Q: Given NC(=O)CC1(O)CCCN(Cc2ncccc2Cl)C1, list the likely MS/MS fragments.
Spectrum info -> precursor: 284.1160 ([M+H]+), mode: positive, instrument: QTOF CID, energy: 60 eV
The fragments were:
```
1) mz: 96.0818 ab: 100 id: C6H10N+
2) mz: 126.0116 ab: 83 id: C6H5ClN+
3) mz: 90.0349 ab: 34 id: C6H4N+
4) mz: 80.0514 ab: 20 id: C5H6N+
5) mz: 94.0665 ab: 19 id: C6H8N+
6) mz: 99.0006 ab: 19
7) mz: 127.0193 ab: 16
8) mz: 112.0768 ab: 13 id: C6H10NO+
9) mz: 81.0580 ab: 11 id: C5H7N+
10) mz: 79.0554 ab: 10 id: C6H7+
11) mz: 82.0663 ab: 9 id: C5H8N+
12) mz: 77.0397 ab: 8 id: C6H5+
13) mz: 95.0740 ab: 7 id: C6H9N+
14) mz: 99.0689 ab: 7 id: C5H9NO+
15) mz: 108.0816 ab: 7 id: C7H10N+
16) mz: 128.0268 ab: 5 id: C6H7ClN+
17) mz: 81.0717 ab: 5 id: C6H9+
18) mz: 114.0112 ab: 5 id: C5H5ClN+
19) mz: 124.0767 ab: 5 id: C7H10NO+
```
